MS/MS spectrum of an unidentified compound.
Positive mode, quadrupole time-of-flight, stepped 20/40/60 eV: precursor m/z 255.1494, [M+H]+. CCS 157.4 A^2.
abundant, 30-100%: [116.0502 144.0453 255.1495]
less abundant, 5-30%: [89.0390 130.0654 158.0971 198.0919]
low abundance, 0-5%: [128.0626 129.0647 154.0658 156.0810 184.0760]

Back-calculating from [M+H]+, 255.1494 - 1.0073 yields a neutral mass of 254.1421 Da.
Q: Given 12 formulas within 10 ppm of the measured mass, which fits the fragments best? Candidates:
C16H18N2O +0.8 ppm, 99%
C6H16F2N8O +2.4 ppm, 60%
C6H19FN8S -6.4 ppm, 52%
C9H15FN8 +6.9 ppm, 60%
Peak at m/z 144.0453: consistent with C9H6NO+ from C16H18N2O, impossible for C9H15FN8.
Fragment-based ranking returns C16H18N2O; error = +0.8 ppm, RDBE = 9.
Formulas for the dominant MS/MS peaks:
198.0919 C13H12NO+, loss of C3H7N
184.0760 C12H10NO+, loss of C4H9N
144.0453 C9H6NO+, loss of C7H13N
116.0502 C8H6N+, loss of C8H13NO
Which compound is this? N-cyclopropyl-N-(cyclopropylmethyl)-1H-indole-7-carboxamide, C16H18N2O, SMILES O=C(c1cccc2cc[nH]c12)N(CC1CC1)C1CC1.
